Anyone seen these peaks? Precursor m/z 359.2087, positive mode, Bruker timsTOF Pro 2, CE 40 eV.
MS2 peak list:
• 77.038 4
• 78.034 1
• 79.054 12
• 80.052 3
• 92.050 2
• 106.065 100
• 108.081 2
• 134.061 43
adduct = [M+H]+
neutral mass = 358.2005
formula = C19H26N4O3
fragments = 134.061 C8H8NO+, 106.065 C7H8N+, 79.054 C6H7+
smiles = CC(C)c1noc(C(NC(=O)c2cccn2C2CC2)C2CCOCC2)n1
